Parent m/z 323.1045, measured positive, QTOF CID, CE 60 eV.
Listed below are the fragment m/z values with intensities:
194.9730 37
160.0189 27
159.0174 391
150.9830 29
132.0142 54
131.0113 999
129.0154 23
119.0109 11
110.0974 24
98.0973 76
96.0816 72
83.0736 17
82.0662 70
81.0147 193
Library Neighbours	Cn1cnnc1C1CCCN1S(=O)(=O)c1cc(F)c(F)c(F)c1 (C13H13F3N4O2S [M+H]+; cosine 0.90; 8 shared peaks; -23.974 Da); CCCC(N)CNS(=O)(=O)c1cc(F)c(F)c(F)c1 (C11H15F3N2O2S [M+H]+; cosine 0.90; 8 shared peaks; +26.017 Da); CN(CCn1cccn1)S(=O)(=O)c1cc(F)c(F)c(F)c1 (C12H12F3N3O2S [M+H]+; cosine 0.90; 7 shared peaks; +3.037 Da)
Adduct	[M+H]+
Neutral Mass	322.0963
Formula	C13H17F3N2O2S
Smiles	CC1CCCN(S(=O)(=O)c2cc(F)c(F)c(F)c2)C1CN
Name	1-[3-methyl-1-(3,4,5-trifluorobenzenesulfonyl)piperidin-2-yl]methanamine
